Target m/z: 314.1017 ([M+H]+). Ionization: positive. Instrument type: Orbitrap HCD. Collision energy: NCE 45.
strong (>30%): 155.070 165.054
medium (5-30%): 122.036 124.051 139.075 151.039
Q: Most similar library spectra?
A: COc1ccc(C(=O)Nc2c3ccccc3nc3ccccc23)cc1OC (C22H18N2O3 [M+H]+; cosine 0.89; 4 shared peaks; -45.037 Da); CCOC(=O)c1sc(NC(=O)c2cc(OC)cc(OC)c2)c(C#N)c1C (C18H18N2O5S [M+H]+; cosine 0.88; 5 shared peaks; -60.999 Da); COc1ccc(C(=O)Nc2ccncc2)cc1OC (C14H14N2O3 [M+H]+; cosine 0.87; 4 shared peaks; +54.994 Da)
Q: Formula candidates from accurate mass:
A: C12H16ClN5O3 (+0.8 ppm), C17H15NO5 (-1.9 ppm), C8H14F3N7OS (+3.7 ppm); 25 CHNOPSFCl formulas within 5 ppm
Q: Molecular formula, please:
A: C17H15NO5
Q: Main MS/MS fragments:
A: 165.054 C9H9O3+; 151.039 C8H7O3+; 139.075 C8H11O2+; 124.051 C7H8O2+; 122.036 C7H6O2+
Q: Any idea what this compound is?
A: 3,5-dimethoxy-N-(1-oxo-1,3-dihydro-2-benzofuran-5-yl)benzamide
Q: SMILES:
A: COc1cc(OC)cc(C(=O)Nc2ccc3c(c2)COC3=O)c1
